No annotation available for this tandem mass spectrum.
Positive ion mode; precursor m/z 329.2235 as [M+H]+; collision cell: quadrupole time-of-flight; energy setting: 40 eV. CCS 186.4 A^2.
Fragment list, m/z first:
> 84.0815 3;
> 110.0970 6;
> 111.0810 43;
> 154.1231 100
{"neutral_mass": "328.2151", "precursor_ion": "C20H29N2O2+", "fragments": "154.1231 C9H16NO+, 111.0810 C7H11O+, 110.0970 C7H12N+", "diagnostic_ions": "84.0815 = tetrahydropyridinium (piperidine type)", "formula": "C20H28N2O2", "rdbe": "8", "groups": "amide; tertiary amine; benzene ring; piperidine", "smiles": "C(CN1CCC2OCCCC2C1)C(=O)N1CCc2ccccc2C1"}
